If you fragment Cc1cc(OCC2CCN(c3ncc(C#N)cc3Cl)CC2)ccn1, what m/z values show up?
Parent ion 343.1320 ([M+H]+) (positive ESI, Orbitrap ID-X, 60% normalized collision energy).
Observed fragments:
# SMALL PEAKS, up to 5%
41.0385 [C3H5+],55.0541 [C4H7+],153.0212 [C7H6ClN2+],178.0167 [C8H5ClN3+],182.0115
# MID-SIZE PEAKS, 5 to 30%
69.0697 [C5H9+],79.0540 [C6H7+],81.0697 [C6H9+],110.0599 [C6H8NO+],154.0165 [C6H5ClN3+],155.0004,180.0323 [C8H7ClN3+],192.0324 [C9H7ClN3+],206.0480 [C10H9ClN3+]
# BIG PEAKS, over 30%
166.0166 [C7H5ClN3+],234.0794 [C12H13ClN3+]
